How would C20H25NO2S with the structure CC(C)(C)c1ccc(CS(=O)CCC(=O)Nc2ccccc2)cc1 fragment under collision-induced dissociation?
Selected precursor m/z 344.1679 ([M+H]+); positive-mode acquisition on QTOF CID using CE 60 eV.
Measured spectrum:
strong (>30%): 117.0702 119.0863 132.0940
medium (5-30%): 77.0384 91.0545 94.0653 104.0624 105.0701 106.0654 107.0857 115.0548 131.0859 147.1177
weak (<5%): 79.0542 103.0544 148.0764
CCS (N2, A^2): 188.1
